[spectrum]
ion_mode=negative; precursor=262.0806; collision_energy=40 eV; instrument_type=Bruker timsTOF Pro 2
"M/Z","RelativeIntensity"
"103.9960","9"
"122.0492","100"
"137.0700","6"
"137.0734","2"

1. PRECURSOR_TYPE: [M-H]-
2. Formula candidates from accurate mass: C10H12F3N3O2 (-1.1 ppm), C11H16F2NO2P (-3.0 ppm), C7H13F4N3O3 (-5.4 ppm), C7H14ClN7O2 (-7.1 ppm); 18 CHNOPSFCl formulas within 10 ppm
3. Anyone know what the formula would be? C10H12F3N3O2
4. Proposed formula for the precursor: C10H11F3N3O2-
5. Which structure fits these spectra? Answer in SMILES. C(=O)(NCC(F)(F)F)Nc1cc(C)cnc1OC
